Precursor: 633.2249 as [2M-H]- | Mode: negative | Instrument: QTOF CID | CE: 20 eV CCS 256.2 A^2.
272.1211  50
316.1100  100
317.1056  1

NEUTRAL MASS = 317.1176
FORMULA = C16H16FN3O3
FRAGMENTS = 316.1100 C16H15FN3O3-
